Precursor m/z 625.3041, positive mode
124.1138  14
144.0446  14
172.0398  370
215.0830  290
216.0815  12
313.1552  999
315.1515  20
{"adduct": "[2M+H]+", "formula": "C18H20N2O3", "smiles": "O=C(c1cc2ccccc2c(=O)[nH]1)N1CCOC2CCCCC21", "instrument": "Bruker timsTOF Pro 2", "collision_energy": "40 eV", "ccs": "254.4"}
